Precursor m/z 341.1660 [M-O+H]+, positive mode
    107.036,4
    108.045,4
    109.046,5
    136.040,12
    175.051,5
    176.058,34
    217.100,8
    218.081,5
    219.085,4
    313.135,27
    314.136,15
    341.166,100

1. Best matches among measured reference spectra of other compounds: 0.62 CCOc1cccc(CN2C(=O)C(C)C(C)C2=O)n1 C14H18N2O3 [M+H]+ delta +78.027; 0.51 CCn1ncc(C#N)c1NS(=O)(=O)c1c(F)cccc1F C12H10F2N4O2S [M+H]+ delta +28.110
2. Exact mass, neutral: 356.1536
3. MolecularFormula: C20H21FN2O3
4. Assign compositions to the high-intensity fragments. 313.135 C18H18FN2O2+, 176.058 C9H8N2O2+, 175.051 C9H7N2O2+, 136.040 C7H6NO2+, 109.046 C7H6F+, 108.045 C6H6NO+, 107.036 C6H5NO+
5. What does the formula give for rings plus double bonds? 11
6. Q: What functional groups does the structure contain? amide, benzene ring, aryl fluoride
7. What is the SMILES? CCOc1ccc(NC(=O)C2CCC2c2ccc(F)cc2)c(C(N)=O)c1
8. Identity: 5-ethoxy-2-[2-(4-fluorophenyl)cyclobutaneamido]benzamide
9. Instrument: Bruker timsTOF Pro 2
10. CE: 20/40/60 eV combined
11. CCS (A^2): 180.7
